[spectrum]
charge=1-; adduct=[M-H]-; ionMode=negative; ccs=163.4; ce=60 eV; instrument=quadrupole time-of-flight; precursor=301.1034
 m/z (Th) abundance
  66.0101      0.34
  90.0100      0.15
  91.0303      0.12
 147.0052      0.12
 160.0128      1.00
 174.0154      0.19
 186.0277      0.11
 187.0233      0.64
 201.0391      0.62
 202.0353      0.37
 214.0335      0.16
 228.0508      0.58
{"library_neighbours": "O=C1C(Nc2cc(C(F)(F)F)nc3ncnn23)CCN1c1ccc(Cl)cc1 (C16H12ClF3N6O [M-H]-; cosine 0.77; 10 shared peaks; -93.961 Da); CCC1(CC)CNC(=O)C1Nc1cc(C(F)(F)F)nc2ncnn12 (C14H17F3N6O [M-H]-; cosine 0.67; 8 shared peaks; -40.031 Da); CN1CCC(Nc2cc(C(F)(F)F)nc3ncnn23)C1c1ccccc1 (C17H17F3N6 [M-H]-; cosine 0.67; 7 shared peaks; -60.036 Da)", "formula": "C11H13F3N6O", "fragments": "228.0508 C8H5F3N5-; 214.0335 C7H3F3N5-; 202.0353 C6H3F3N5-; 201.0391 C7H4F3N4-; 187.0233 C6H2F3N4-", "name": "N,N-dimethyl-2-{[5-(trifluoromethyl)-[1,2,4]triazolo[1,5-a]pyrimidin-7-yl]amino}propanamide", "smiles": "CC(Nc1cc(C(F)(F)F)nc2ncnn12)C(=O)N(C)C"}
